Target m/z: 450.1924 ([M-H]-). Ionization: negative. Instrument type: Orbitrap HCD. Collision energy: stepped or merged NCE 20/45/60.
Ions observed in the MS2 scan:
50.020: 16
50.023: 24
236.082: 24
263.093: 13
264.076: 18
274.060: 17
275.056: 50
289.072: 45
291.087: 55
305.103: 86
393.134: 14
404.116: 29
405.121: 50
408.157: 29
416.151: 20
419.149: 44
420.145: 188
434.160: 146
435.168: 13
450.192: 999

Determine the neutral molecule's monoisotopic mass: 451.2008. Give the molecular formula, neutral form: C27H25N5O2. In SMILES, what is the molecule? COc1ccc2c(Nc3cc(NC(=O)c4cccc(C(C)(C)C#N)c4)ccc3C)ncnc2c1.
